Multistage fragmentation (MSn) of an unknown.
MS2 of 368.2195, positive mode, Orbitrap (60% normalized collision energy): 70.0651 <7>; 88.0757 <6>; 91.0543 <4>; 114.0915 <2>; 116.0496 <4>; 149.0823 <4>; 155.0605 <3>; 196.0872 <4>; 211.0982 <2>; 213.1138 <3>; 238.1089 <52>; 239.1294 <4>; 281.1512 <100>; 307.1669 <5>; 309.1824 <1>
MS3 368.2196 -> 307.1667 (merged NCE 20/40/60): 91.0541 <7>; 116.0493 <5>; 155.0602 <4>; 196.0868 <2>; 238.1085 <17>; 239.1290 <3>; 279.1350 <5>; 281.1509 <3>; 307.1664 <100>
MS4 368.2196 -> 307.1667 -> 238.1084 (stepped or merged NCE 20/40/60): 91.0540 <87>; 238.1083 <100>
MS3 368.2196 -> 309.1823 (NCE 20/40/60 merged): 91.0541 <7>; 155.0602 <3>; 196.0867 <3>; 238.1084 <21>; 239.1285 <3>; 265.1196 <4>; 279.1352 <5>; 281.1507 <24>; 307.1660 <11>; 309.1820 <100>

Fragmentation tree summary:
C19H26N7O+ -(C2H7NO)-> C17H19N6+ -(C4H7N)-> C13H12N5+
C19H26N7O+ -(C2H5NO)-> C17H21N6+
Question: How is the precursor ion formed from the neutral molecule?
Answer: [M+H]+
Question: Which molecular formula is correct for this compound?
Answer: C19H25N7O
Question: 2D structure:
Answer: Cc1ccccc1Nc1nc(N2CCN(CCO)CC2)nc2c1cnn2C
